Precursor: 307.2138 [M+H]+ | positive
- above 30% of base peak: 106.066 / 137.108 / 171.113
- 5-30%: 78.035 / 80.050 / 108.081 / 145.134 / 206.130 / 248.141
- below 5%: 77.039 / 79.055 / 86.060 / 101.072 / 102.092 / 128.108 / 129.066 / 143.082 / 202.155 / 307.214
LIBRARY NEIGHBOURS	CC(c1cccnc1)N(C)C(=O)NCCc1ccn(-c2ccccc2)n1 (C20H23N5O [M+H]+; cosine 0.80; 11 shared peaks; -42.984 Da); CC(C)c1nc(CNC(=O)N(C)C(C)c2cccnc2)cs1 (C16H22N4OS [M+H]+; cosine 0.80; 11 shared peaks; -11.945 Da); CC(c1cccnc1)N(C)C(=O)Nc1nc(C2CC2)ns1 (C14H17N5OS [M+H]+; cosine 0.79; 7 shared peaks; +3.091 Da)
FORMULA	C16H26N4O2
FRAGMENTS	248.141 C13H18N3O2+; 171.113 C8H15N2O2+; 145.134 C7H17N2O+; 137.108 C8H13N2+; 108.081 C7H10N+; 106.066 C7H8N+; 80.050 C5H6N+; 78.035 C5H4N+
GROUPS	amide, urea, pyridine
SMILES	CC(C)NC(=O)CC(C)NC(=O)N(C)C(C)c1cccnc1
INSTRUMENT	Bruker timsTOF Pro 2
COLLISION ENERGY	20/40/60 eV combined
CCS	175.3
